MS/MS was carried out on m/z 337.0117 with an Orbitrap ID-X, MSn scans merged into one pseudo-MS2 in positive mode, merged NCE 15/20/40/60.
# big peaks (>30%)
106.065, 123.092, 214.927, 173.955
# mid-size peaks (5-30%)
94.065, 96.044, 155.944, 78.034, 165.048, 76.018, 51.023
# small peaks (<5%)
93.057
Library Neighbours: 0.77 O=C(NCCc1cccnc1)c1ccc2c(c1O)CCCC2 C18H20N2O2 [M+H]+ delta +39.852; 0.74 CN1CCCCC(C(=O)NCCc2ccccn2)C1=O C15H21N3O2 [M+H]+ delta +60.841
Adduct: [M+H]+
Formula: C13H13BrN4S
Groups: thiol; pyridine; aryl bromide
Smiles: SC(=NCCc1ccccn1)Nc1ccc(Br)cn1
